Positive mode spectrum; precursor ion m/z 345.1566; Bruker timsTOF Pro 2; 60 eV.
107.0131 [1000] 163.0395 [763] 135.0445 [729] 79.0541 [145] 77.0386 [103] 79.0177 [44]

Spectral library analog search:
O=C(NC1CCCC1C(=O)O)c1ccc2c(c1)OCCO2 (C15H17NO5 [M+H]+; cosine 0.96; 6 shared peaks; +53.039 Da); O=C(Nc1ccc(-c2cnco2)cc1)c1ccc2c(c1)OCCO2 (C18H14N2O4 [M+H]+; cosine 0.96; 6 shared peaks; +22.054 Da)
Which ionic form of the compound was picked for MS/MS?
[M+H]+
Neutral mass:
344.1485
From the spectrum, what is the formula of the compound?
C17H20N4O4
Neutral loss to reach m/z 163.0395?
C8H14N4O
Any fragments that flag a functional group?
77.0386 = phenyl
Unsaturation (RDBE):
10
Translate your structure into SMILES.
Cc1nc(CN2CCN(C(=O)c3ccc4c(c3)OCCO4)CC2)no1
